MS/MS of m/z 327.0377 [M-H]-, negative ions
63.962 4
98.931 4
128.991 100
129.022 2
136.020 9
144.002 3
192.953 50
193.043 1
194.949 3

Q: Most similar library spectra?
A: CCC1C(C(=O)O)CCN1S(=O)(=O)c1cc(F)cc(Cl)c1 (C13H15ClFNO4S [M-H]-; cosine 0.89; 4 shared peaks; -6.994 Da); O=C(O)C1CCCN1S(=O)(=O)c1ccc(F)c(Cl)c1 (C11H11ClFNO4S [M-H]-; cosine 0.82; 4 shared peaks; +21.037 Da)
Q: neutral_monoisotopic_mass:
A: 328.0449
Q: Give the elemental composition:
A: C14H14ClFN2O2S
Q: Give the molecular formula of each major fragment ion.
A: 192.953 C6H3ClFO2S-; 128.991 C6H3ClF-; 63.962 O2S-
Q: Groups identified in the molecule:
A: primary amine, sulfonamide, benzene ring, aryl fluoride, aryl chloride
Q: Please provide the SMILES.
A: c1ccccc1C(N)CNS(=O)(=O)c1cc(F)ccc1Cl
Q: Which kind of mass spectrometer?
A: Bruker timsTOF Pro 2
Q: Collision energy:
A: 40 eV
Q: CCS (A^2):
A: 170.7
